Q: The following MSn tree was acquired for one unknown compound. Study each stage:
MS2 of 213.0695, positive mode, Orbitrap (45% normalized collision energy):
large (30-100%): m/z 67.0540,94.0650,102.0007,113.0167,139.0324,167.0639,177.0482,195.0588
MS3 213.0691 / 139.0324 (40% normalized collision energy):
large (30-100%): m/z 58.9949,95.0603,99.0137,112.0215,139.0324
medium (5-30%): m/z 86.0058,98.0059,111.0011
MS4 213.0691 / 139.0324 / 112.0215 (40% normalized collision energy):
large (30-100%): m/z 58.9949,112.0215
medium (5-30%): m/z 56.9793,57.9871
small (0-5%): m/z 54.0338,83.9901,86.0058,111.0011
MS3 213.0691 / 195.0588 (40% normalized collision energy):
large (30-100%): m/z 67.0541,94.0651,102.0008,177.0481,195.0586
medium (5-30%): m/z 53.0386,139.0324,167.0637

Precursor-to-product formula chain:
C9H13N2O2S+, minus C3H6O2 gives C6H7N2S+, minus CHN gives C5H6NS+
C9H13N2O2S+, minus H2O gives C9H11N2OS+
Adduct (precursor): [M+H]+. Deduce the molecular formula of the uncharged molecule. C9H12N2O2S. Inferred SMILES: O=C(O)C1CCCN(c2nccs2)C1.
